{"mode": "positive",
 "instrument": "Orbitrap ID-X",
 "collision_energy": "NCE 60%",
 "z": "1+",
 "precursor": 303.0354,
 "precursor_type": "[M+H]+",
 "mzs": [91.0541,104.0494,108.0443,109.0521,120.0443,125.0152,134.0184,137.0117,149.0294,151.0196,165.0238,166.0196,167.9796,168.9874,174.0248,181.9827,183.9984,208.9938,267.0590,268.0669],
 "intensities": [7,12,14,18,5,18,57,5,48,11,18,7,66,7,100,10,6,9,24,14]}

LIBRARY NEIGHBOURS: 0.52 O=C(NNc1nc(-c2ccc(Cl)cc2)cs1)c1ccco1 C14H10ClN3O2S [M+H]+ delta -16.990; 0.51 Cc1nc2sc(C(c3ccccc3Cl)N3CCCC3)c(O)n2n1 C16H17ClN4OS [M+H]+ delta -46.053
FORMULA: C15H11ClN2OS
FRAGMENTS: 267.0590 C15H11N2OS+; 174.0248 C9H6N2S+; 125.0152 C7H6Cl+
DIAGNOSTIC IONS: 125.0152 = chlorobenzyl
RDBE: 11
CLASS: Benzenoids > Benzene and substituted derivatives > Aniline and substituted anilines
NAME: SKI II
SMILES: Oc1ccc(Nc2nc(-c3ccc(Cl)cc3)cs2)cc1
